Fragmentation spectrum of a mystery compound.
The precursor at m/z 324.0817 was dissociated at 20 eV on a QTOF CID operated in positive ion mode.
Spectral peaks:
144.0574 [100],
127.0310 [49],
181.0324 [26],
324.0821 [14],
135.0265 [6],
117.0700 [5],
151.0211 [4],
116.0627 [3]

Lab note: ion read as [M+H]+, so M = 324.0817 - 1.0073 = 323.0744 Da.
Accurate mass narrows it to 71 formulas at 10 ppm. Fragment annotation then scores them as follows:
C14H14FN3O3S +1.3 ppm, 100%
C10H13N9S2 +2.8 ppm, 100%
C13H13N3O7 -2.9 ppm, 100%
Candidates C14H14FN3O3S and C10H13N9S2 share identical fragment coverage; final call C14H14FN3O3S (+1.3 ppm, RDBE 9).
Interpretation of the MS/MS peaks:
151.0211 C8H7OS+, loss of C6H8FN3O2
144.0574 C5H7FN3O+, loss of C9H8O2S
135.0265 C8H7S+, loss of C6H8FN3O3
127.0310 C5H4FN2O+, loss of C9H11NO2S
117.0700 C9H9+, loss of C5H6FN3O3S
Interpreted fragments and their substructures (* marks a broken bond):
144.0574 *NC(=O)c1n[nH]c(C)c1F
127.0310 *C(=O)c1n[nH]c(C)c1F
What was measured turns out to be Cc1[nH]nc(C(=O)NC2CCS(=O)(=O)c3ccccc32)c1F, i.e. C14H14FN3O3S.
